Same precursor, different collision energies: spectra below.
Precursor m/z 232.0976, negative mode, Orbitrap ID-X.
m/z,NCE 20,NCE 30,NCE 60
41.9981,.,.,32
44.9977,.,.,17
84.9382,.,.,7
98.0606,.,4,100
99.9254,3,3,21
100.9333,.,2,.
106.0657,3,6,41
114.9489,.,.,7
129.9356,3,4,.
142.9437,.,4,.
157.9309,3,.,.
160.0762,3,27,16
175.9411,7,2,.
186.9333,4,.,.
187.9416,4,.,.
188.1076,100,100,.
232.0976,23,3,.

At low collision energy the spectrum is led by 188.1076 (C12H14NO-); at high energy, 98.0606 (C5H8NO-) takes over.
Fragmented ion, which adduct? [M-H]-. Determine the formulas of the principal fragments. 188.1076 C12H14NO-; 160.0762 C10H10NO-; 106.0657 C7H8N-; 98.0606 C5H8NO-; 44.9977 CHO2-; 41.9981 CNO-. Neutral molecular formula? C13H15NO3. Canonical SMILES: Cc1ccc(NC(=O)C2CCC2)cc1C(=O)O.
